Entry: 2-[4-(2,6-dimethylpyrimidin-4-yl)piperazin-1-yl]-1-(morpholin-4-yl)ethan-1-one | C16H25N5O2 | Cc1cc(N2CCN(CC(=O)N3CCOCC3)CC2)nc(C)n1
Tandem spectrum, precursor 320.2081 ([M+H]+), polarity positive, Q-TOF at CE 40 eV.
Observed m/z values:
-----
150.103|100 = C8H12N3+
176.119|51 = C10H14N3+
205.145|24 = C11H17N4+
320.208|13 = C16H26N5O2+
124.088|8 = C6H10N3+
82.066|7 = C5H8N+
136.088|6 = C7H10N3+
109.077|6 = C6H9N2+
100.076|5 = C5H10NO+
107.061|4 = C6H7N2+
178.134|4 = C10H16N3+
137.095|3
-----
Ion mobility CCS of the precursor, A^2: 185.9
